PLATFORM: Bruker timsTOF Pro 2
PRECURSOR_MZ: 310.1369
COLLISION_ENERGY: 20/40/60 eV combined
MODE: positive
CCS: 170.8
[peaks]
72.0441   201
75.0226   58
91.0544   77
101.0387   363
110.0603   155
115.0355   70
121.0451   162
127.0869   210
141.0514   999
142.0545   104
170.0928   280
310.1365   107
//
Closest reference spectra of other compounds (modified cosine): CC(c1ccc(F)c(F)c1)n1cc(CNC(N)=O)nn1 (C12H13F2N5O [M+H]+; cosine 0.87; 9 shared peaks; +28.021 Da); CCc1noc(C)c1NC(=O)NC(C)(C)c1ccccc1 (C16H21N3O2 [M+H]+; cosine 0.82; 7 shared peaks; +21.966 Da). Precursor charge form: [M+H]+. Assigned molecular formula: C15H17F2N3O2. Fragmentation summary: 170.0928 C7H12N3O2+, 141.0514 C8H7F2+, 101.0387 C8H5+. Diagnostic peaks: 91.0544 = benzyl/tropylium. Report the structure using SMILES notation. CCc1cc(CNC(=O)NC(C)c2ccc(F)c(F)c2)on1.
